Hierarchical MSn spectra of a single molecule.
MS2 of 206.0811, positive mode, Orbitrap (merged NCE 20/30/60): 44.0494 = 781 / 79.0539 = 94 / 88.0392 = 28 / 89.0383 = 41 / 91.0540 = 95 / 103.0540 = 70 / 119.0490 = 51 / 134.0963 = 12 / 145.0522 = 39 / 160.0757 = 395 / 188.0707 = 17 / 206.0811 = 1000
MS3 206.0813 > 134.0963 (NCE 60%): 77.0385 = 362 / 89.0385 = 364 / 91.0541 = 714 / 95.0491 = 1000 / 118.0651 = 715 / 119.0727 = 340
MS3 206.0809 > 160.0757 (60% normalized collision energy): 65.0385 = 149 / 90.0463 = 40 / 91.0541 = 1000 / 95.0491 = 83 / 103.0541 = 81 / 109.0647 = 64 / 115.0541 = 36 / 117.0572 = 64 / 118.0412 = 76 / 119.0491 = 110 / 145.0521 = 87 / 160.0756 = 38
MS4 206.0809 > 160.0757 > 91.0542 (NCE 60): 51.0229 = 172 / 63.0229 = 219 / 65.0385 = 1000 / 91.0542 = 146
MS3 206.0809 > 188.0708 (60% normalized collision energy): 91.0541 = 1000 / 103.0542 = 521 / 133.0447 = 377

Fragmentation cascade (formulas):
C11H12NO3+ -(C2O3)-> C9H12N+
C11H12NO3+ -(CH2O2)-> C10H10NO+ -(C3H3NO)-> C7H7+
C11H12NO3+ -(H2O)-> C11H10NO2+
adduct	[M+H]+
formula	C11H11NO3
smiles	CN1CC(C(=O)O)c2ccccc2C1=O
